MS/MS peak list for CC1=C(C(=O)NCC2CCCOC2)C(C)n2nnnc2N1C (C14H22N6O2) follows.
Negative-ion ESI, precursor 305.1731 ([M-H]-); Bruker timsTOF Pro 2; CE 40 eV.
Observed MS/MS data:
above 30% of base peak: 164.094 [C7H10N5-]
5-30%: 98.047 [C2H4N5-], 134.061 [C8H8NO-], 136.088, 139.088 [C7H11N2O-]
below 5%: 106.066 [C7H8N-]
CCS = 174.0
